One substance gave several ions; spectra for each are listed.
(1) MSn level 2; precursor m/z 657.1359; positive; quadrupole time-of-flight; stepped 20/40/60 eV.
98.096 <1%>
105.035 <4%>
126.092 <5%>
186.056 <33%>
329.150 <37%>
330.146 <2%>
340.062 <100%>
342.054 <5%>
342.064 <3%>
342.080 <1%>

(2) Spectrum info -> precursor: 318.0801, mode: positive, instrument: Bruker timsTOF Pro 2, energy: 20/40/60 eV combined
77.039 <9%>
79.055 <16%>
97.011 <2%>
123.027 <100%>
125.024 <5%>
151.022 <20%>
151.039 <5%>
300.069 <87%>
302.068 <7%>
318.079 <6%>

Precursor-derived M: 317.0733 from 657.1359 as [2M+Na]+; 317.0728 from 318.0801 as [M+H]+.
Formula: C16H15NO4S
Fragments: from the [M+H]+ precursor, 300.069 C16H14NO3S+, 151.022 C8H7OS+, 123.027 C7H7S+, 79.055 C6H7+, 77.039 C6H5+
Smiles: c1(OC)cc(NC(=O)c2sccc2C2CC2)ccc1C(=O)O
Name: 4-(3-cyclopropylthiophene-2-amido)-2-methoxybenzoic acid
